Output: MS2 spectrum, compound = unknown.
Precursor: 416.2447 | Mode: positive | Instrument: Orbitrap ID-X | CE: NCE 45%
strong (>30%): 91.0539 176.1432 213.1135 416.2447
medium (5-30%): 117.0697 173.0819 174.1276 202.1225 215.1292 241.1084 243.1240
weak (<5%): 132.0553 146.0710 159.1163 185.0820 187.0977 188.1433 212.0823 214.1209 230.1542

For [M+H]+ the neutral molecule weighs 416.2447 - 1.0073 = 415.2374.
Accurate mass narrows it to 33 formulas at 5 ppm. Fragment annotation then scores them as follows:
C25H29N5O +0.5 ppm, 100%
C21H34FNO6 +1.0 ppm, 81%
C22H30FN5O2 -2.2 ppm, 100%
Rather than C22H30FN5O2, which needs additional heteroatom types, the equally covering C25H29N5O is selected (+0.5 ppm, RDBE 14).
Reading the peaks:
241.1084 C13H13N4O+, loss of C12H17N
215.1292 C12H15N4+, loss of C13H15NO
213.1135 C12H13N4+, loss of C13H17NO
176.1432 C12H18N+, loss of C13H12N4O
91.0539 C7H7+, loss of C18H23N5O; benzyl/tropylium
Substructure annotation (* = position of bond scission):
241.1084 *C(=O)C1CCCN(c2cnc3nccnc3c2)C1
215.1292 *C1CCCN(c2cnc3nccnc3c2)C1
213.1135 *C1CCCN(c2cnc3nccnc3c2)C1
176.1432 *N1CCC(Cc2ccccc2)CC1
Solution: 3-(4-BENZYLPIPERIDINE-1-CARBONYL)-1-{PYRIDO[2,3-B]PYRAZIN-7-YL}PIPERIDINE (C25H29N5O), SMILES C1CC(C(=O)N2CCC(Cc3ccccc3)CC2)CN(c2cnc3nccnc3c2)C1.
